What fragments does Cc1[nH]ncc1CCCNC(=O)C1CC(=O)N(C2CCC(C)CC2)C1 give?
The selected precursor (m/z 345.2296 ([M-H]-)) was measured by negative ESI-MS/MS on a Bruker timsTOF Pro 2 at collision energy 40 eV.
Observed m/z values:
| m/z | rel. int. |
|---|---|
| 220.1098 | 100 |
| 202.0985 | 87 |
| 98.0249 | 64 |
| 176.1196 | 45 |
| 206.1301 | 26 |
| 232.1089 | 23 |
| 192.1130 | 7 |
| 164.0822 | 4 |
| 345.2316 | 3 |
| 232.1195 | 3 |
| 180.1385 | 3 |
CCS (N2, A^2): 186.1
